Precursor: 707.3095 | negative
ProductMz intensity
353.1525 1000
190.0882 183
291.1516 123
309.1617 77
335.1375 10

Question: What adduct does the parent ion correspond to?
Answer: [2M-H]-
Question: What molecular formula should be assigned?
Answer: C20H22N2O4
Question: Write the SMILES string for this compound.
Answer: CC(C)(C)c1ccc(O)c(NC(=O)c2cccc(N3CCOC3=O)c2)c1
Question: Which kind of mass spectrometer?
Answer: Bruker timsTOF Pro 2
Question: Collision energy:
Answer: 60 eV
Question: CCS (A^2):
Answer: 266.5
